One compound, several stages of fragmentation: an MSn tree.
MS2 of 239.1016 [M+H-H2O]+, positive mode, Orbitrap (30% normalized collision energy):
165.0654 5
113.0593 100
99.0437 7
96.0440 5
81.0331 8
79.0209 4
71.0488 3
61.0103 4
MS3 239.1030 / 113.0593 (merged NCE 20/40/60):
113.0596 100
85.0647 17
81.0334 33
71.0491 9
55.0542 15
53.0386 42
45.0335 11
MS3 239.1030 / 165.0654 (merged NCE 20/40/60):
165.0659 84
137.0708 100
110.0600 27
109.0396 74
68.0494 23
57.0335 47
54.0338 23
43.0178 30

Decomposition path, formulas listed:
C11H15N2O4+, minus C5H6N2O2 gives C6H9O2+
C11H15N2O4+, minus C3H6O2 gives C8H9N2O2+
Formula: C11H16N2O5. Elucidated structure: COCC(C)(CC(=O)O)NC(=O)c1cc(C)on1.
